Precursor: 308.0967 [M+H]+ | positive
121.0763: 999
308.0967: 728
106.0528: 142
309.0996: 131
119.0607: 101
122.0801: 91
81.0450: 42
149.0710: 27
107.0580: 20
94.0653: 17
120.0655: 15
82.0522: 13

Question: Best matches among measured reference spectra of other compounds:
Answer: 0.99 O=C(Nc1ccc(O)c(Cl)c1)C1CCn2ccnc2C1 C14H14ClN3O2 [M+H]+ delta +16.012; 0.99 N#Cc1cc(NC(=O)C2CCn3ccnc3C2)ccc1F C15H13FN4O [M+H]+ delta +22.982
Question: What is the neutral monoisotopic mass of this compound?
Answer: 307.0888
Question: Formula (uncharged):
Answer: C15H15ClFN3O
Question: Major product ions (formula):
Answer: 121.0763 C7H9N2+; 119.0607 C7H7N2+; 106.0528 C6H6N2+; 81.0450 C4H5N2+
Question: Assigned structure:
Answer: CN(C(=O)C1CCn2ccnc2C1)c1ccc(F)c(Cl)c1
Question: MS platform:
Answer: Bruker timsTOF Pro 2
Question: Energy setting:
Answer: 20/40/60 eV combined
Question: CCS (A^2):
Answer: 170.5
